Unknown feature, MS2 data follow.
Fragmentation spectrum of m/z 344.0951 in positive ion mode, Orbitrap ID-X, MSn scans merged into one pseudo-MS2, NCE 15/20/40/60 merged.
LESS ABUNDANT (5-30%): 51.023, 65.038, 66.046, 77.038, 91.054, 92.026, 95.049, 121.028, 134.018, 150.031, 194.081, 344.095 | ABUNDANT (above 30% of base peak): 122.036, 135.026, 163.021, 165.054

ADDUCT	[M+H]+
NEUTRAL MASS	343.0878
PRECURSOR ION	C18H18NO4S+
FRAGMENTS	165.054 C9H9O3+; 163.021 C9H7OS+; 135.026 C8H7S+; 134.018 C8H6S+; 122.036 C7H6O2+; 121.028 C7H5O2+; 91.054 C7H7+; 77.038 C6H5+
FORMULA	C18H17NO4S
NAME	N-{[4-(furan-3-yl)thiophen-2-yl]methyl}-2,3-dimethoxybenzamide
SMILES	COc1cccc(C(=O)NCc2cc(-c3ccoc3)cs2)c1OC
